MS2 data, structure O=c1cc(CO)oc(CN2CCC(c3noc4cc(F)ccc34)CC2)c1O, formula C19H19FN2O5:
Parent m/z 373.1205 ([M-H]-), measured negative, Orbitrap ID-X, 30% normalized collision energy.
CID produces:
peaks <- data.frame(m_z = c(95.0132, 109.0088, 111.0244, 125.0236, 136.0195, 138.0353, 140.0510, 153.0185, 202.0665, 219.0930, 245.1094, 317.0938),
  h = c(13.7, 3.9, 3.9, 5.7, 40.6, 5.0, 5.6, 13.6, 6.8, 100.0, 4.8, 9.4),
  annotation = c("C5H3O2-", NA, NA, "C6H5O3-", NA, NA, NA, "C7H5O4-", NA, NA, NA, "C16H14FN2O4-"))
